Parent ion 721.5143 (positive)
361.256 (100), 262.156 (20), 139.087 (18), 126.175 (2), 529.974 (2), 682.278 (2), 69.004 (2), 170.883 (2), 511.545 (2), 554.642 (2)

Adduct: [2M+H]+
Formula: C20H32N4O2
Smiles: Cc1noc(C2CC2)c1NC(=O)NC1CCC(N2CCC(C)CC2)CC1
Name: 3-(5-cyclopropyl-3-methyl-1,2-oxazol-4-yl)-1-[4-(4-methylpiperidin-1-yl)cyclohexyl]urea
Instrument: Bruker timsTOF Pro 2
Collision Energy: 20/40/60 eV combined
Ccs: 287.6
